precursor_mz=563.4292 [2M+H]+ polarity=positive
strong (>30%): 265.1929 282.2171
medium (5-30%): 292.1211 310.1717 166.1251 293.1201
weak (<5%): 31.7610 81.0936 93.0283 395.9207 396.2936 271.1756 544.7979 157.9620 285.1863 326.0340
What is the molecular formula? C15H27N3O2. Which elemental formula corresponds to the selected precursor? C30H55N6O4+. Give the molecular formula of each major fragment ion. 282.2171 C15H28N3O2+; 265.1929 C15H25N2O2+. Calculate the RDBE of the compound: 4. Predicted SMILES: CC1OCCNC1C(=O)NC1C2CCCC1CC(N)C2. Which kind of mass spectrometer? Bruker timsTOF Pro 2. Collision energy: stepped 20/40/60 eV. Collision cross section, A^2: 235.3.
